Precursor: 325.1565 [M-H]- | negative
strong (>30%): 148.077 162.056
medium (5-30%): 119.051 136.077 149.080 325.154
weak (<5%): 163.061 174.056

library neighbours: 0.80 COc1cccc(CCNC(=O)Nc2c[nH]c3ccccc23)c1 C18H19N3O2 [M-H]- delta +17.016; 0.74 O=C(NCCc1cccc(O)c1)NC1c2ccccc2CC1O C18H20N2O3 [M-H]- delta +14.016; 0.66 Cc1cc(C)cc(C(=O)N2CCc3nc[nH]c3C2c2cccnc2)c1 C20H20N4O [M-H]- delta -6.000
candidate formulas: C13H28Cl2N4O (-0.7 ppm), C10H24FN6O3P (+1.9 ppm), C19H22N2O3 (+2.3 ppm); 39 CHNOPSFCl formulas within 10 ppm
formula: C19H22N2O3
precursor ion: C19H21N2O3-
smiles: COc1ccccc1C1CC1NC(=O)NCCc1cccc(O)c1
instrument: Bruker timsTOF Pro 2
collision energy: 20 eV
ccs: 176.9
